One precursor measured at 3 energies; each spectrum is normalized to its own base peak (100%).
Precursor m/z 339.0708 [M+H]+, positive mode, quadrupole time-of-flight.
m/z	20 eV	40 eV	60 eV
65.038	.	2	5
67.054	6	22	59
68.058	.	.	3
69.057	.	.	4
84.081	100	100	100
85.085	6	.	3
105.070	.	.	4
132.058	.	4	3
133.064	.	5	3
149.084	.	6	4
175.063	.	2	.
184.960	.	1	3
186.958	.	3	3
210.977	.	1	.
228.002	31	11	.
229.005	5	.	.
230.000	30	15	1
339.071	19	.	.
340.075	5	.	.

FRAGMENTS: 228.002 C9H11BrNO+; 84.081 C5H10N+; 67.054 C5H7+
FORMULA: C15H19BrN2O2
SMILES: NC(C(=O)N1CCOc2ccc(Br)cc2C1)C1CCC1
